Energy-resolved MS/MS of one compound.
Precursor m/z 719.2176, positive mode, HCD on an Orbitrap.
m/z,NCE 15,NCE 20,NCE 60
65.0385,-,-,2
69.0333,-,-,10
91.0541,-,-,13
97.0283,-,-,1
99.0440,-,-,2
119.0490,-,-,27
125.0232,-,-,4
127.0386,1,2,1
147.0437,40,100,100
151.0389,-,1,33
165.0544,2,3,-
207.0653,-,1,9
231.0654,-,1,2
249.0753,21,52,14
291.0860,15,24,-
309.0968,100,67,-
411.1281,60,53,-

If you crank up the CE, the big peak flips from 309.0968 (C15H17O7+) to 147.0437 (C9H7O2+).
PRECURSOR_TYPE: [M+H]+. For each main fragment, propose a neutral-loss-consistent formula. 411.1281 C19H23O10+, 309.0968 C15H17O7+, 291.0860 C15H15O6+, 249.0753 C13H13O5+, 151.0389 C8H7O3+, 147.0437 C9H7O2+, 119.0490 C8H7O+, 91.0541 C7H7+. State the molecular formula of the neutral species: C34H38O17. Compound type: Organic oxygen compounds > Organooxygen compounds. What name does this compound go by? Aloenin B. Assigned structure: C1(O)C(CO)OC(Oc2cc(OC3OC(CO)C(O)C(O)C3O)cc(C)c2-c2cc(OC)cc(=O)o2)C(OC(=O)C=Cc2ccc(O)cc2)C1O. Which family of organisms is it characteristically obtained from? Asphodelaceae.
